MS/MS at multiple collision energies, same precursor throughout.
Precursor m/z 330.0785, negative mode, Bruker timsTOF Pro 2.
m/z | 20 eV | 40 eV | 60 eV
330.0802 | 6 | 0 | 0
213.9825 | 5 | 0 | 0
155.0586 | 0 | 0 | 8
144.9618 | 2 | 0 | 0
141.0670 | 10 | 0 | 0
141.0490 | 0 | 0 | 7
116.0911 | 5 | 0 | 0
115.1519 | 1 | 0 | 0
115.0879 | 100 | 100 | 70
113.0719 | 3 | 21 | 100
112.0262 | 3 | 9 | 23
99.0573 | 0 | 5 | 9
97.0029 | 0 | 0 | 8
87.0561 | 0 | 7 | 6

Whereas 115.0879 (C5H11N2O-) is the most intense fragment under gentle conditions, 113.0719 (C5H9N2O-) prevails under harsh ones.
1. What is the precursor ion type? [M-H]-
2. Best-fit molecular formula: C14H19Cl2N3O2
3. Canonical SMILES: CCN(CC(=O)NC)C(=O)NC(C)c1ccc(Cl)c(Cl)c1
4. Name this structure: 2-({[1-(3,4-dichlorophenyl)ethyl]carbamoyl}(ethyl)amino)-N-methylacetamide
